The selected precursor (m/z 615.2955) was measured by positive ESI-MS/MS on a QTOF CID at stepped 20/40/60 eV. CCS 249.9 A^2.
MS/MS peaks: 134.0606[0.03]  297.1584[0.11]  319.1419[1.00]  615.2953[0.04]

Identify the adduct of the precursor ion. [2M+Na]+. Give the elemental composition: C18H20N2O2. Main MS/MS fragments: 319.1419 C18H20N2NaO2+. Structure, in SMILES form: O=C(c1cc[nH]c1C1CC1)N1CCC(Oc2ccccc2)C1.
